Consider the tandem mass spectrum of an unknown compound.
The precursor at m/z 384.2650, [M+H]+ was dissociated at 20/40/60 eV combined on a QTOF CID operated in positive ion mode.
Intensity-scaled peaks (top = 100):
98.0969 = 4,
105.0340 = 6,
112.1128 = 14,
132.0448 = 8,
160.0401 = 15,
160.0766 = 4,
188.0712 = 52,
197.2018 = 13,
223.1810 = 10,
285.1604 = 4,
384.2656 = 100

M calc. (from [M+H]+): 384.2650 - 1.0073 = 383.2577 Da
There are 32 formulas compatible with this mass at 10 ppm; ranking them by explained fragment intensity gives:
C23H33N3O2 +1.2 ppm, 100%
C18H34ClN7 +3.4 ppm, 89%
C16H33N9S -0.6 ppm, 85%
C18H36F3N3S -1.3 ppm, 77%
Best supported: C23H33N3O2, mass error +1.2 ppm, RDBE 9.
So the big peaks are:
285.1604 C17H21N2O2+, loss of C6H13N
223.1810 C13H23N2O+, loss of C10H11NO
197.2018 C12H25N2+, loss of C11H9NO2
188.0712 C11H10NO2+, loss of C12H24N2
160.0766 C10H10NO+, loss of C13H24N2O
160.0401 C9H6NO2+, loss of C14H28N2
132.0448 C8H6NO+, loss of C15H28N2O
112.1128 C7H14N+, loss of C16H20N2O2
105.0340 C7H5O+, loss of C16H29N3O
Assign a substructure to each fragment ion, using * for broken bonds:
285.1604 *CC1CCCN(C(=O)c2cc3ccc(OCC)cc3[nH]2)C1
223.1810 *C(=O)N1CCCC(CN2CCCCCC2)C1
197.2018 *N1CCCC(CN2CCCCCC2)C1
188.0712 *C(=O)c1cc2ccc(OCC)cc2[nH]1
Final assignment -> 2-{3-[(azepan-1-yl)methyl]piperidine-1-carbonyl}-6-ethoxy-1H-indole, C23H33N3O2, CCOc1ccc2cc(C(=O)N3CCCC(CN4CCCCCC4)C3)[nH]c2c1
